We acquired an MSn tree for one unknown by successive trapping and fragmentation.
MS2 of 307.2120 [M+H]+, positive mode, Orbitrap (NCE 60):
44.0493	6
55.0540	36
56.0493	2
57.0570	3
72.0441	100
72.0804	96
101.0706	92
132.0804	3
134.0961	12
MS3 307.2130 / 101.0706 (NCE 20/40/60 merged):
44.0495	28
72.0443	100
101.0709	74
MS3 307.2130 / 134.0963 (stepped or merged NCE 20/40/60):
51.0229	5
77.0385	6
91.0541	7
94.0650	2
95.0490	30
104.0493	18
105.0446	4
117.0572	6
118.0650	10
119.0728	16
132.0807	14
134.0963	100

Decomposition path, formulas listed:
C16H27N4O2+, minus C12H18N2O gives C4H9N2O+
C16H27N4O2+, minus C7H15N3O2 gives C9H12N+
Question: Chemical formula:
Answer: C16H26N4O2
Question: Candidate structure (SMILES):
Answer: CC(C)C(N)C(=O)NCC(=O)NCCN(C)c1ccccc1
